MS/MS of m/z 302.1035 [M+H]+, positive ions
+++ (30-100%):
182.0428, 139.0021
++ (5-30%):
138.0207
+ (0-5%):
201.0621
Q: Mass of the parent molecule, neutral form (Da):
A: 301.0950
Q: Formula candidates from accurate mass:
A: C9H12F5N5O (+0.1 ppm), C11H18F3NO3S (+0.9 ppm), C17H19NS2 (+1.1 ppm), C16H15NO5 (+4.0 ppm); 37 CHNOPSFCl formulas within 10 ppm
Q: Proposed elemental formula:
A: C16H15NO5
Q: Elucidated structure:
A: C(=O)(O)c1coc(C(=O)N2CCOCC2c2ccccc2)c1
Q: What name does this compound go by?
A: 5-(3-phenylmorpholine-4-carbonyl)furan-3-carboxylic acid
Q: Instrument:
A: Bruker timsTOF Pro 2
Q: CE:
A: 20 eV
Q: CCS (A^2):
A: 244.7
